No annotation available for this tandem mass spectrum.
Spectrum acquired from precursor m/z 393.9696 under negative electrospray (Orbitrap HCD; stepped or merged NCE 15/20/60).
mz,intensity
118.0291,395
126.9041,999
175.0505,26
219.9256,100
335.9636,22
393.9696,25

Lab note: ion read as [M-H]-, so M = 393.9696 + 1.0073 = 394.9769 Da.
Allowing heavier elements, C14H10IN3O3 fits at +0.5 ppm (RDBE 11).
Breaking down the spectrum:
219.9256 C5H3INO-, loss of C9H6N2O2
126.9041 I-, loss of C14H9N3O3; iodide
118.0291 C7H4NO-, loss of C7H5IN2O2
Annotated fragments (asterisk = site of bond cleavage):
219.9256 *N=Cc1ccc(I)o1
118.0291 *Oc1ccccc1C#N
Pretty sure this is N#Cc1ccccc1OCC(=O)NN=Cc1ccc(I)o1 - formula checks out as C14H10IN3O3.
